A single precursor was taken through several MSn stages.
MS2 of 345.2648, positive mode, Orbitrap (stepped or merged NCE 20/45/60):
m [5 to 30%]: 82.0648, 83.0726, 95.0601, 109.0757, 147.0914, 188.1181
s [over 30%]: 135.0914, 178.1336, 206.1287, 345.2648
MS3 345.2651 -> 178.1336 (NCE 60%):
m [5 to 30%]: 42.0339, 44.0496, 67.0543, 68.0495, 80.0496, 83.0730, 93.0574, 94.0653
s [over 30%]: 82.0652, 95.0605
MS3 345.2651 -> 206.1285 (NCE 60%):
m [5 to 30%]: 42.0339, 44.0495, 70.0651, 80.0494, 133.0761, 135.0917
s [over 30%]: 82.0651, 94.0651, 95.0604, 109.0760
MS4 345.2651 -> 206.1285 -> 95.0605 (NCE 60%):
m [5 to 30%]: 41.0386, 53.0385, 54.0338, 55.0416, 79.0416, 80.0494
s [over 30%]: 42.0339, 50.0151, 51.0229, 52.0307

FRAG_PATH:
C20H33N4O+ -(C10H17NO)-> C10H16N3+
C20H33N4O+ -(C9H17N)-> C11H16N3O+ -(C6H9NO)-> C5H7N2+
{"adduct": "[M+H]+", "formula": "C20H32N4O", "smiles": "CN1CCC(C(=O)NCC2CCC3(CC2)CC3)C(c2ccnn2C)C1"}
